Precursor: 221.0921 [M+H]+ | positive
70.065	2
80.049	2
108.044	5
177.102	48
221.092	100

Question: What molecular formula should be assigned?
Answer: C11H12N2O3
Question: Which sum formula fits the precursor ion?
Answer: C11H13N2O3+
Question: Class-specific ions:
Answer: 70.065 = pyrrolinium (proline/pyrrolidine immonium)
Question: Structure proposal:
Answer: O=C(O)C1CCCN1C(=O)c1ccncc1
Question: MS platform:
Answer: Orbitrap ID-X
Question: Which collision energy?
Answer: NCE 20%
